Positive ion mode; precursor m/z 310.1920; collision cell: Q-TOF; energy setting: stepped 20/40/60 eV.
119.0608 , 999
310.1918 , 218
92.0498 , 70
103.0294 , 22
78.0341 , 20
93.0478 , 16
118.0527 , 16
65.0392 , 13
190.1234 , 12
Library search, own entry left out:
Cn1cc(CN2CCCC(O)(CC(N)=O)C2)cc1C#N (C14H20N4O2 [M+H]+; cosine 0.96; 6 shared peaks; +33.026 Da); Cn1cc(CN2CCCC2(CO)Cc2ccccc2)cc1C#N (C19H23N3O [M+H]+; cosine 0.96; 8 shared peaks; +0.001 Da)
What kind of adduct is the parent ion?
[M+H]+
Write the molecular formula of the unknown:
C19H23N3O
Product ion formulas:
119.0608 C7H7N2+, 92.0498 C6H6N+
Report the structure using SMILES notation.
Cn1cc(CN2CCC(c3ccccc3)C(CO)C2)cc1C#N
